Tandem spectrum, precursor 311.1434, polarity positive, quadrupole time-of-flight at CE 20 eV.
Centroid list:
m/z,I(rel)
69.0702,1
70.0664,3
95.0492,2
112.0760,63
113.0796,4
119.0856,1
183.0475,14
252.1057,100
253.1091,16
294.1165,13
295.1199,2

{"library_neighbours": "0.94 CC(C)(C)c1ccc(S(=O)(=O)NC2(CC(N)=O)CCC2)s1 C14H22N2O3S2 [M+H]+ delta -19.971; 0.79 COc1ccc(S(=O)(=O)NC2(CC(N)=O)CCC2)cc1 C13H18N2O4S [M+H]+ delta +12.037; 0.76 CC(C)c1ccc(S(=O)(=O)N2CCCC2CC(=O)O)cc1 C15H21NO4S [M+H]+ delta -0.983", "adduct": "[M+H]+", "formula": "C15H22N2O3S", "smiles": "CC(C)c1ccc(S(=O)(=O)NC2(CC(N)=O)CCC2)cc1", "name": "2-{1-[4-(propan-2-yl)benzenesulfonamido]cyclobutyl}acetamide"}
